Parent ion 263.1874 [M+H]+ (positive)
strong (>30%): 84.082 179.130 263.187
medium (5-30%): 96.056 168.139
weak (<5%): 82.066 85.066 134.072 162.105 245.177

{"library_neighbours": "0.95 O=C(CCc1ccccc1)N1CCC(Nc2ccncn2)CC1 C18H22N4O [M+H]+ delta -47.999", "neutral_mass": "262.1794", "candidate_formulas": "C11H23FN4O2 (-1.5 ppm), C14H22N4O (+2.9 ppm), C12H27N2O2P (-3.4 ppm), C13H26O5 (+8.0 ppm); 8 CHNOPSFCl formulas within 10 ppm", "formula": "C14H22N4O", "fragments": "179.130 C9H15N4+, 168.139 C10H18NO+, 96.056 C4H6N3+, 85.066 C5H9O+, 84.082 C5H10N+", "diagnostic_ions": "84.082 = tetrahydropyridinium (piperidine type)", "groups": "amide, piperidine", "smiles": "CC(C)CC(=O)N1CCC(Nc2cnccn2)CC1", "instrument": "Bruker timsTOF Pro 2", "collision_energy": "stepped 20/40/60 eV", "ccs": "163.5"}
